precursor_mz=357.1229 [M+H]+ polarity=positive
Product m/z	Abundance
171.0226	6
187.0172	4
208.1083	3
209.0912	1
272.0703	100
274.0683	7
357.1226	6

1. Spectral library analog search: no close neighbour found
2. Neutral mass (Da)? 356.1154
3. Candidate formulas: C11H22Cl2F4N4 (-0.4 ppm), C14H20N4O5S (+0.5 ppm), C13H24O9S (+4.3 ppm), C13H21N6O2PS (-7.9 ppm); 103 CHNOPSFCl formulas within 10 ppm
4. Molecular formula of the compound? C14H20N4O5S
5. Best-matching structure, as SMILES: c1(=O)n(C)cc(S(=O)(=O)N2CCCC2C(=O)NC2CC2)c(=O)n1C
6. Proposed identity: N-cyclopropyl-1-[(1,3-dimethyl-2,4-dioxo-1,2,3,4-tetrahydropyrimidin-5-yl)sulfonyl]pyrrolidine-2-carboxamide
7. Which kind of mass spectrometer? Bruker timsTOF Pro 2
8. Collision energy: 20 eV
9. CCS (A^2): 179.2
